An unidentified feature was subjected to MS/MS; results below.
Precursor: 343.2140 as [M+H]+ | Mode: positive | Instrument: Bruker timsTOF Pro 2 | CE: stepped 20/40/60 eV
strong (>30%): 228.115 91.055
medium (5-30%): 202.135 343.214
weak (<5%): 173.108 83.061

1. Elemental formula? C19H26N4O2
2. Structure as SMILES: O=C(NCCc1nccn1Cc1ccccc1)NC1(CO)CCCC1
3. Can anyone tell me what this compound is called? 1-[2-(1-benzyl-1H-imidazol-2-yl)ethyl]-3-[1-(hydroxymethyl)cyclopentyl]urea
